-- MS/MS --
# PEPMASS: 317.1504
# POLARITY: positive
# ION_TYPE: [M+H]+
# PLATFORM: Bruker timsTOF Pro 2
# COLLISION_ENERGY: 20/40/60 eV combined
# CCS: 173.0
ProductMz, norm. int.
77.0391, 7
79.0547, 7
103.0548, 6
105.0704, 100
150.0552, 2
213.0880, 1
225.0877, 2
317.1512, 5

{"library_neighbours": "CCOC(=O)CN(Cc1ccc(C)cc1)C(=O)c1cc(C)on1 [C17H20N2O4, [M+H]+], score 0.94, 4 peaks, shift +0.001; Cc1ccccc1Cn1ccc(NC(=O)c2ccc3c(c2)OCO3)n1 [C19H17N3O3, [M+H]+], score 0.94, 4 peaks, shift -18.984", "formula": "C17H20N2O4", "diagnostic_ions": "77.0391 = phenyl", "smiles": "N(C(=O)C1CC(=O)N(Cc2ccc(C)cc2)C1)C1(C(=O)O)CC1"}
